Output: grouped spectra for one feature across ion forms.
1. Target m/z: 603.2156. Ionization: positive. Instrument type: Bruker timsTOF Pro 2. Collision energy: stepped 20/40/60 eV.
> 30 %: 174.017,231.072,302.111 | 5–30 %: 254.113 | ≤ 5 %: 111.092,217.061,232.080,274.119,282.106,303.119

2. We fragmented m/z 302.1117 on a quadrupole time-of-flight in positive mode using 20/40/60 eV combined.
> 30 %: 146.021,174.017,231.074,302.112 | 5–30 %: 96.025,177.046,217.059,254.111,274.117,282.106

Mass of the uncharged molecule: 301.1042 from 603.2156 as [2M+H]+; 301.1044 from 302.1117 as [M+H]+.
Formula	C13H14F3N3O2
Fragments	from the [M+H]+ precursor, 282.106 C13H14F2N3O2+, 274.117 C12H15F3N3O+, 231.074 C10H10F3N2O+, 174.017 C7H3F3NO+, 146.021 C6H3F3N+
Smiles	CC1C(=O)N(C)CCN1C(=O)c1cccnc1C(F)(F)F
Name	1,3-dimethyl-4-[2-(trifluoromethyl)pyridine-3-carbonyl]piperazin-2-one
